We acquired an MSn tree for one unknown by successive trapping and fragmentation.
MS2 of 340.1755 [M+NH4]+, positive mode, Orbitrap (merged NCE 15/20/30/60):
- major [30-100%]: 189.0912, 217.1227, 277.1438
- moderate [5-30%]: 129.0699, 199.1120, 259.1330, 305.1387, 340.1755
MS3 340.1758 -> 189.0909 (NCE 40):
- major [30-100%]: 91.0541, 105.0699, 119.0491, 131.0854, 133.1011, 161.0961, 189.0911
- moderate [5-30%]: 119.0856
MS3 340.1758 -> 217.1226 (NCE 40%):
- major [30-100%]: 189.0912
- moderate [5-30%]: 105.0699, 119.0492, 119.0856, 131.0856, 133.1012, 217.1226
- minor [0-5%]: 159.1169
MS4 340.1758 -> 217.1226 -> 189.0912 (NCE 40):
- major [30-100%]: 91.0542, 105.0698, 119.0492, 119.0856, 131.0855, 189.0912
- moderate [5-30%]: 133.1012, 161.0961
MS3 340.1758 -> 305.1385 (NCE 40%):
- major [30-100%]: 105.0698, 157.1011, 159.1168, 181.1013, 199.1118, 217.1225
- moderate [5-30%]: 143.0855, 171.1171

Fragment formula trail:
C17H26NO6+ -(C5H13NO4)-> C12H13O2+
C17H26NO6+ -(C3H9NO4)-> C14H17O2+ -(C2H4)-> C12H13O2+
C17H26NO6+ -(H5NO)-> C17H21O5+
{"formula": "C17H22O6", "smiles": "C=C1CCC2C(OC(=O)C2(O)COC(C)=O)C2C(=C)C(O)CC12", "name": "Solstitialin A 13-acetate", "main_family": "Asteraceae"}
